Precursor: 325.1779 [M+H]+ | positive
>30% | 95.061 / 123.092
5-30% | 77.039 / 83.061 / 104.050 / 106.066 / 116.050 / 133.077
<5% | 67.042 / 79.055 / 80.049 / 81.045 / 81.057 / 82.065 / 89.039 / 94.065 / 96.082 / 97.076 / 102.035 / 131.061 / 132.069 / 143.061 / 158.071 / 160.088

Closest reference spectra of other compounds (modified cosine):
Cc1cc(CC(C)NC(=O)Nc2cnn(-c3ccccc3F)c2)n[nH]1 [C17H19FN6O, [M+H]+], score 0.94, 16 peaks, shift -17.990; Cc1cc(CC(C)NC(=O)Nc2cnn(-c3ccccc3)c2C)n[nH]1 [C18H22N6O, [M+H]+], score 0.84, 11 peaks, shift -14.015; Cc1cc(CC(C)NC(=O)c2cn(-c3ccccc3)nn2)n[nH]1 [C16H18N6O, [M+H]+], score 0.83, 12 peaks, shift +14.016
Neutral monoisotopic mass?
324.1699
Formulas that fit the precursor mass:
C17H20N6O (+2.4 ppm), C19H26F2S (-5.3 ppm), C14H26F2N2O2S (+7.2 ppm); 35 CHNOPSFCl formulas within 10 ppm
Assigned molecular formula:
C17H20N6O
Predicted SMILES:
Cc1cc(CC(C)NC(=O)Nc2cnn(-c3ccccc3)c2)n[nH]1
Best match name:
3-[1-(5-methyl-1H-pyrazol-3-yl)propan-2-yl]-1-(1-phenyl-1H-pyrazol-4-yl)urea
Instrument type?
Bruker timsTOF Pro 2
Collision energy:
60 eV
CCS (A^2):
184.9
